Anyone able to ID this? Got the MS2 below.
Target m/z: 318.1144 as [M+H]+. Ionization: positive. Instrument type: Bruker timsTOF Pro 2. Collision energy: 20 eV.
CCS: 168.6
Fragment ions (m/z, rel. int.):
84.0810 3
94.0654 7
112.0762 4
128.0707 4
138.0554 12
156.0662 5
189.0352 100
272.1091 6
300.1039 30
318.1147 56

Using [M+H]+, the arithmetic 318.1144 - 1.0073 gives 317.1071 Da for M.
Formula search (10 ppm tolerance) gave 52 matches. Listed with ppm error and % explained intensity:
C10H16FN7O2S +0.3 ppm, 100%
C17H16FNO4 +2.5 ppm, 100%
C20H15NO3 +6.1 ppm, 100%
C10H13F2N7O3 +7.3 ppm, 100%
Fragment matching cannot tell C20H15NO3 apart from C17H16FNO4; the correct formula is C17H16FNO4 (+2.5 ppm, RDBE 10).
Candidate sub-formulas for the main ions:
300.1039 C17H15FNO3+, loss of water (H2O)
272.1091 C16H15FNO2+, loss of formic acid (or H2O + CO) (CH2O2)
189.0352 C11H6FO2+, loss of C6H11NO2
138.0554 C7H8NO2+, loss of C10H9FO2
94.0654 C6H8N+, loss of C11H9FO4
Substructure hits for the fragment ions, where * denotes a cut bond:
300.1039 *C(=O)C1CCCN(C(=O)c2occc2-c2ccc(F)cc2)C1
272.1091 *C1CCCN(C(=O)c2occc2-c2ccc(F)cc2)C1
189.0352 *C(=O)c1occc1-c1ccc(F)cc1
138.0554 *C(=O)C1CCCN(C(*)=O)C1
Identity: 1-[3-(4-fluorophenyl)furan-2-carbonyl]piperidine-3-carboxylic acid, C17H16FNO4, structure O=C(O)C1CCCN(C(=O)c2occc2-c2ccc(F)cc2)C1.
